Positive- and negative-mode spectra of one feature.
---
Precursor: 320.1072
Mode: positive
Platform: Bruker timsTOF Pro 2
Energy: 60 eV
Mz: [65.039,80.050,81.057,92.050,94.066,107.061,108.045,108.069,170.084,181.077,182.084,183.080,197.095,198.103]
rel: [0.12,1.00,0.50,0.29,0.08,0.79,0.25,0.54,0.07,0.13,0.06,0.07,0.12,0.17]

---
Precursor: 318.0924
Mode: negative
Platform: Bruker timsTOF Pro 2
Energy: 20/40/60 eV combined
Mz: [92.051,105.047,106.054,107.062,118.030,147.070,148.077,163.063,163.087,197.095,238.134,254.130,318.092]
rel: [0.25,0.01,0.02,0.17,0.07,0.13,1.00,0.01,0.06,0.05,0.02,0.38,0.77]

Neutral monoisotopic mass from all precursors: 319.0999 from 320.1072 as [M+H]+, 319.0997 from 318.0924 as [M-H]-.
Best-fit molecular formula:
C15H17N3O3S
Label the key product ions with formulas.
from the [M+H]+ precursor, 108.069 C6H8N2+, 107.061 C6H7N2+, 94.066 C6H8N+, 92.050 C6H6N+, 80.050 C5H6N+
Structural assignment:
CCC(=O)Nc1ccc(S(=O)(=O)Nc2ccc(C)cn2)cc1
